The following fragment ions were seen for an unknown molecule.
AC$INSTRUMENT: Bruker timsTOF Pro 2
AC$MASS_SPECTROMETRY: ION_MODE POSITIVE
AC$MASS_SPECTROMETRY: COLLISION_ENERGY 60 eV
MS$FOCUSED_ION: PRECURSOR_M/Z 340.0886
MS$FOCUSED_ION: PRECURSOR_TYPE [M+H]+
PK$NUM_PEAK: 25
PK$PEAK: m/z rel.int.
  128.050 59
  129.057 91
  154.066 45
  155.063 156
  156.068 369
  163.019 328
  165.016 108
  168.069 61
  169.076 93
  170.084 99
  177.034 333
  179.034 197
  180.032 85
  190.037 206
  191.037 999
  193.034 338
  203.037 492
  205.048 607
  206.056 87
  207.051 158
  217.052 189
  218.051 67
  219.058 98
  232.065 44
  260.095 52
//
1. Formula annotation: C15H18ClN3O2S
2. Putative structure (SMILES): CS(=O)(=O)NC1CCCN(c2ccnc3cc(Cl)ccc23)C1
